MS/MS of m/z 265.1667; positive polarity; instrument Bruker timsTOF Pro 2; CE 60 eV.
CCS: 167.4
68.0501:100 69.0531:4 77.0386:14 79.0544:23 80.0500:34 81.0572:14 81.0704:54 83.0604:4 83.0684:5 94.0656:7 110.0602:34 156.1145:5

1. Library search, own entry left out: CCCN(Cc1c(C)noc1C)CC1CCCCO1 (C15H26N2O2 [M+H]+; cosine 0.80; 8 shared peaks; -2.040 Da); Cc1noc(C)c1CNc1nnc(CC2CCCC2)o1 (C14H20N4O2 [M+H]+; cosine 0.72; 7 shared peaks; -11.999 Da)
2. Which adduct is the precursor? [M+H]+
3. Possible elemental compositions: C10H21FN4O3 (-1.3 ppm), C13H20N4O2 (+3.0 ppm), C13H28OS2 (+4.8 ppm), C12H24O6 (+8.1 ppm); 8 CHNOPSFCl formulas within 10 ppm
4. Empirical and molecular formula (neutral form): C13H20N4O2
5. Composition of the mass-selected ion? C13H21N4O2+
6. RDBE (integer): 6
7. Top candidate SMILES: Cc1noc(C)c1CNc1nnc(CCC(C)C)o1
8. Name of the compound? N-[(3,5-dimethyl-1,2-oxazol-4-yl)methyl]-5-(3-methylbutyl)-1,3,4-oxadiazol-2-amine
